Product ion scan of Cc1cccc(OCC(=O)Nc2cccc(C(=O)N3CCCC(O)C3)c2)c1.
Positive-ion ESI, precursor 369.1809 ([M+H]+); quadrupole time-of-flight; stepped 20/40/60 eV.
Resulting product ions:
**w ≤ 5 %** 77.0397 84.0817 91.0549 121.0655 160.0401 161.0476 194.0973 196.0770 197.0845 212.1080 240.1026
**m 5–30 %** 104.0502 105.0579 132.0452 133.0529 351.1711
**s > 30 %** 268.0978 369.1817
Collision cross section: 197.8
